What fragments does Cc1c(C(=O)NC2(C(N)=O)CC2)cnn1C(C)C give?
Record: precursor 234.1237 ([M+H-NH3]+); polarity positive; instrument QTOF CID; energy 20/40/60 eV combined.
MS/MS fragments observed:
82.029[4]  109.040[100]  151.088[58]  164.083[7]  206.129[40]  234.124[9]
